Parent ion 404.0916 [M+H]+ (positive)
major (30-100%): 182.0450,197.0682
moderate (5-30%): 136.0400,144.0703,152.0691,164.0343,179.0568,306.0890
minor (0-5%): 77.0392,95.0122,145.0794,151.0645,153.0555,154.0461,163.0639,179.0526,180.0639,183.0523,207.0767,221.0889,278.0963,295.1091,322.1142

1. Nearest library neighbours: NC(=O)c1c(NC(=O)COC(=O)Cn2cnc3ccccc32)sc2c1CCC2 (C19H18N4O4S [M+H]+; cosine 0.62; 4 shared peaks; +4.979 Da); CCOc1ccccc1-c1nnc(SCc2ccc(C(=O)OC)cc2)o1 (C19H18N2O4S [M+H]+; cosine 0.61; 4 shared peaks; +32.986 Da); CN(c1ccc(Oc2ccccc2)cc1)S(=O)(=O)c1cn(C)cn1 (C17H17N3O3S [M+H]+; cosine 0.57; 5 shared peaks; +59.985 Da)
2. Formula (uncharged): C18H17N3O6S
3. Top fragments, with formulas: 197.0682 C9H11NO4+; 182.0450 C8H8NO4+; 180.0639 C9H10NO3+; 164.0343 C8H6NO3+; 152.0691 C8H10NO2+; 136.0400 C7H6NO2+
4. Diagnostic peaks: 77.0392 = phenyl
5. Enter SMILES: COc1cc(C(=O)O)cc(NS(=O)(=O)c2cnn(-c3ccccc3)c2)c1OC
6. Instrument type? Bruker timsTOF Pro 2
7. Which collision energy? 40 eV
8. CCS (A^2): 279.4
